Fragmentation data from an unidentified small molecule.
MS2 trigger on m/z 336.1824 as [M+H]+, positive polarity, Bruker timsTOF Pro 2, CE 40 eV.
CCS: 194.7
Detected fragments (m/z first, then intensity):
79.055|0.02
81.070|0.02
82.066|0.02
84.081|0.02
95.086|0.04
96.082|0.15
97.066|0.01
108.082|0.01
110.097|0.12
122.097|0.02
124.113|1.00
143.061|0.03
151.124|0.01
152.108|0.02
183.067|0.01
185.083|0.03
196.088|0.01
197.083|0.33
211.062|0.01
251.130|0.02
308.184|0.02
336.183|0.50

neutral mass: 335.1746
precursor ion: C19H22N5O+
fragments: 197.083 C11H9N4+; 124.113 C8H14N+; 96.082 C6H10N+
formula: C19H21N5O
rdbe: 12
smiles: c1cc(-c2ccc(-c3noc(C45CCCN(CCC4)C5)n3)cc2)n[nH]1
